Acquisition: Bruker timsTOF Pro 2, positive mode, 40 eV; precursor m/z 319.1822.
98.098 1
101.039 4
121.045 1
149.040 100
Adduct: [M+H]+
Neutral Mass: 318.1744
Formula: C18H23FN2O2
Smiles: CCC(=O)N1CCC(NCc2cc3cc(F)ccc3o2)C(C)C1
